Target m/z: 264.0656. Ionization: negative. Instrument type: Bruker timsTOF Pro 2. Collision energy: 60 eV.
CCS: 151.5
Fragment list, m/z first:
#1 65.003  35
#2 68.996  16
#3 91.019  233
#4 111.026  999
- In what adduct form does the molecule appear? [M-H]-
- Enter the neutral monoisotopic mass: 265.0726
- From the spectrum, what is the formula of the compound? C11H11F4NO2
- Which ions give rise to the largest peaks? 111.026 C6H4FO-; 91.019 C6H3O-; 65.003 C4HO-
- Resolved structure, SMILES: CC(Oc1ccccc1F)C(=O)NCC(F)(F)F
